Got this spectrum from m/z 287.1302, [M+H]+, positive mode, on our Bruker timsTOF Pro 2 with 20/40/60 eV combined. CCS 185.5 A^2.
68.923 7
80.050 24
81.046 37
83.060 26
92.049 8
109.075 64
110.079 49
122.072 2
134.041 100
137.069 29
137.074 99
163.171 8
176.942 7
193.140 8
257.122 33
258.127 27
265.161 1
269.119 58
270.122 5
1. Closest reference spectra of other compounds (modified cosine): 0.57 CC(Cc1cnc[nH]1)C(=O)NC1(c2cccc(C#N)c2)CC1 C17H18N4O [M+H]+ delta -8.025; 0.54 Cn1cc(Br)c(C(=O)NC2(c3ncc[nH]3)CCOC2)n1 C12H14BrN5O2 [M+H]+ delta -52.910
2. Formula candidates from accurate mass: C15H15FN4O (-0.2 ppm), C15H23FS2 (+1.4 ppm), C12H16F2N4O2 (-4.2 ppm), C9H20ClFN4O3 (+7.4 ppm), C9H17F3N4O3 (-8.2 ppm); 31 CHNOPSFCl formulas within 10 ppm
3. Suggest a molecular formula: C15H15FN4O
4. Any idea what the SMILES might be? N#Cc1ccc(F)c(CNC2CCOC2c2ccn[nH]2)c1
